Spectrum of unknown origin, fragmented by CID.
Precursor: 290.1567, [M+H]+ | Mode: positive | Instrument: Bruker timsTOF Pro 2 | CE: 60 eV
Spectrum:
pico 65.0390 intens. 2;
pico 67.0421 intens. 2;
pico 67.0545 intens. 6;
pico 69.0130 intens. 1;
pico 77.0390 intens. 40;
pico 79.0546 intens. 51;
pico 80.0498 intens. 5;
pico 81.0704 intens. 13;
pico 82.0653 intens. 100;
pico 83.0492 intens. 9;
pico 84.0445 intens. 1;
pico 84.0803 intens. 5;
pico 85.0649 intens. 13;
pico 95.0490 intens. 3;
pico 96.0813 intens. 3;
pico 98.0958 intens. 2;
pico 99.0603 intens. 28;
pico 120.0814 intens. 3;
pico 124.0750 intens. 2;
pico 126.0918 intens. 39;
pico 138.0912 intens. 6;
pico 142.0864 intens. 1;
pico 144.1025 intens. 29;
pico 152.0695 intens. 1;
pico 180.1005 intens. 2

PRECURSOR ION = C14H22F2NO3+
FORMULA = C14H21F2NO3
RDBE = 4
GROUPS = carboxylic acid; amide; piperidine
SMILES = O=C(O)CC1CCN(C(=O)C2CCC(F)(F)CC2)CC1
